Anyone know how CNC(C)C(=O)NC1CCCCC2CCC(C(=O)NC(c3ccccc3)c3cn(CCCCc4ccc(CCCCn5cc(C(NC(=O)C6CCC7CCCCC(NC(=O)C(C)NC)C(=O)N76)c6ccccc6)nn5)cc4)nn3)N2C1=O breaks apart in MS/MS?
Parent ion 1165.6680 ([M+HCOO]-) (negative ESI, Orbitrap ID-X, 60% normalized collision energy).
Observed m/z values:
|mass/charge|Relative|ion|
|---|---|---|
|101.0716|59|C4H9N2O-|
|112.0401|21||
|189.1030|34||
|206.1292|75|C11H16N3O-|
|291.1815|100||
